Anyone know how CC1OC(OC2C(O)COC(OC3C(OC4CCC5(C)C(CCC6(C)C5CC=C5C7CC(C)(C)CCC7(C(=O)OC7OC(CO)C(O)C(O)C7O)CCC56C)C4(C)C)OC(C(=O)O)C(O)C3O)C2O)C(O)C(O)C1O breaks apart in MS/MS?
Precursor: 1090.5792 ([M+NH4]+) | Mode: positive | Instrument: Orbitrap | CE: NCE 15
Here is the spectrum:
0-5% at m/z 111.0439 129.0540 287.0766 305.0876 309.1193.
5-30% at m/z 191.1790 247.1689 279.1073 309.0811 323.0983 393.3508.
30-100% at m/z 439.3576.
